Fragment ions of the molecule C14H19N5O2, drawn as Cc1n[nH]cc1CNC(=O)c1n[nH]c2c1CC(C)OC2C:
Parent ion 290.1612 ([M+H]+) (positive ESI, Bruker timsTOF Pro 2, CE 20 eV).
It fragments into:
strong (>30%): 95.061 [C5H7N2+] 179.082 [C9H11N2O2+]
medium (5-30%): 83.061 [C4H7N2+] 196.109 [C9H14N3O2+] 208.109 [C10H14N3O2+] 290.162 [C14H20N5O2+]
weak (<5%): 178.098 [C9H12N3O+]
